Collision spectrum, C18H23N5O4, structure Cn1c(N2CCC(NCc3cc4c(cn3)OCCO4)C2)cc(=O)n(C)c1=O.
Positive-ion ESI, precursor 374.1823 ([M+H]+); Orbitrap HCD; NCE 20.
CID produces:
(150.0549, 15) C8H8NO2+, (167.0816, 10) C8H11N2O2+, (208.1082, 21) C10H14N3O2+, (286.1189, 7), (317.1608, 2), (374.1818, 100) C18H24N5O4+.
